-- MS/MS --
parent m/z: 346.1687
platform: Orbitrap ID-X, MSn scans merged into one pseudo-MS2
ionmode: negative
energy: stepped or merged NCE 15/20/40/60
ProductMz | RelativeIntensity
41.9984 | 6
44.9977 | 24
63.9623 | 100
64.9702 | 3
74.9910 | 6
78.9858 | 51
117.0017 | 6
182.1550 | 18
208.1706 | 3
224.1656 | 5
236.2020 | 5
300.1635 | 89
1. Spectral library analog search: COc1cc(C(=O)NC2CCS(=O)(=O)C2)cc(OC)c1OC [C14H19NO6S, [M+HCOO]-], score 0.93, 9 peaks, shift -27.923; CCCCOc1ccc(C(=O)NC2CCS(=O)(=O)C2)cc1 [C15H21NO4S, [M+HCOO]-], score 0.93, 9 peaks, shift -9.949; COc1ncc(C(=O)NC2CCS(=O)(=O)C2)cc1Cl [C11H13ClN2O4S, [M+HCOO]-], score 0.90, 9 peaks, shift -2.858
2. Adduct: [M+HCOO]-
3. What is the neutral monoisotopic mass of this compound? 301.1712
4. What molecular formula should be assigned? C15H27NO3S
5. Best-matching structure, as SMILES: CCCCC1CCC(C(=O)NC2CCS(=O)(=O)C2)CC1
